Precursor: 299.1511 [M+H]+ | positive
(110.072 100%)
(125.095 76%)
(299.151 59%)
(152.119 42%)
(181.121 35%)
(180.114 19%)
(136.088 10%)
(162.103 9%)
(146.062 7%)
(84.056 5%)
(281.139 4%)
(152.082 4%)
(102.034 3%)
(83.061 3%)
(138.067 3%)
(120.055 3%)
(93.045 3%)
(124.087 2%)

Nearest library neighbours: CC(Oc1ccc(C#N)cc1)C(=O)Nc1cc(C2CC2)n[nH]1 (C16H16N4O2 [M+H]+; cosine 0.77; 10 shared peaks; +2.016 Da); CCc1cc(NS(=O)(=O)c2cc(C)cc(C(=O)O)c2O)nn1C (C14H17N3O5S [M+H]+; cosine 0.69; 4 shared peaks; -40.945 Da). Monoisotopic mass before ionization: 298.1430. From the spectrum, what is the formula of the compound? C16H18N4O2. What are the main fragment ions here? 180.114 C9H14N3O+; 162.103 C9H12N3+; 152.119 C8H14N3+; 136.088 C7H10N3+; 110.072 C5H8N3+. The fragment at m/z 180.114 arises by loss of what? C7H5NO. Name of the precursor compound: 2-(4-cyanophenoxy)-N-[3-(propan-2-yl)-1H-pyrazol-5-yl]propanamide. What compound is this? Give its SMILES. CC(Oc1ccc(C#N)cc1)C(=O)Nc1cc(C(C)C)n[nH]1. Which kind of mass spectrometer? Bruker timsTOF Pro 2. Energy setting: 20/40/60 eV combined. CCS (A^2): 183.6.
